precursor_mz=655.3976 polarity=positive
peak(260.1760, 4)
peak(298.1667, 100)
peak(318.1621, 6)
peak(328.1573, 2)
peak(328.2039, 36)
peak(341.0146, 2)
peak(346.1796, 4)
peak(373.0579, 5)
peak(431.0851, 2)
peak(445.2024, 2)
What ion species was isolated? [2M+H]+. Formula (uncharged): C19H25N3O2. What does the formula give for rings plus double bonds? 9. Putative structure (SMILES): Cc1ncccc1C(=O)N1CCC2CN(C(=O)C3CC3)CC2CC1. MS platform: Bruker timsTOF Pro 2. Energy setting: stepped 20/40/60 eV. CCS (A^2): 237.4.
